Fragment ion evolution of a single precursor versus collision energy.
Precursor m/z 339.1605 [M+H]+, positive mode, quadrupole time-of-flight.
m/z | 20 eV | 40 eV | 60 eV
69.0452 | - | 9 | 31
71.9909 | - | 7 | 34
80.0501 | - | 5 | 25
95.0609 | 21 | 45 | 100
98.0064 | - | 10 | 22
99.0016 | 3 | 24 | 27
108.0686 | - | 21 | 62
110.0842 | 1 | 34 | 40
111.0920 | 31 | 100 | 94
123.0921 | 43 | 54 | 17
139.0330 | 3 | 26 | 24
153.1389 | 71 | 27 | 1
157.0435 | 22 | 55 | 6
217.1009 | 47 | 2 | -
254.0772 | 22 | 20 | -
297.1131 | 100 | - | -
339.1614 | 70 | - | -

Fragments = 297.1131 C11H17N6O2S+, 217.1009 C9H17N2O2S+, 157.0435 C6H9N2OS+, 153.1389 C9H17N2+, 139.0330 C6H7N2S+, 111.0920 C6H11N2+, 110.0842 C6H10N2+, 108.0686 C6H8N2+
Formula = C14H22N6O2S
Smiles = CC(C)c1cnc(S(=O)(=O)Cc2nnnn2C2CC2)n1C(C)C
